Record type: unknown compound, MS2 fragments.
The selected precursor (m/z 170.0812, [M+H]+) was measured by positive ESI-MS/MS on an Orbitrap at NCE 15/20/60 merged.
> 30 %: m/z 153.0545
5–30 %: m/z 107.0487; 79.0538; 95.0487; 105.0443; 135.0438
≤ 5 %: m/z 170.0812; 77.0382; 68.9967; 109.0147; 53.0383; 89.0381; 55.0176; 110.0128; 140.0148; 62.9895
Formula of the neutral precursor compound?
C8H11NO3
Proposed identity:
5-Hydroxydopamine
Which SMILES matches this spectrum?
NCCc1cc(O)c(O)c(O)c1
